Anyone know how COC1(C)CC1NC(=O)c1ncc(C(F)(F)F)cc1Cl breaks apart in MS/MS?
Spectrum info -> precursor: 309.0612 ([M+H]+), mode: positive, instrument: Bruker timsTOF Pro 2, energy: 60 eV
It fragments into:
- Big peaks, 30-100%: 159.9766,179.9829 [C6H2ClF3N+]
- Mid-size peaks, 5-30%: 85.0646 [C5H9O+],86.0603 [C4H8NO+],108.9652,144.0054 [C6HF3N+]
Collision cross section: 160.2
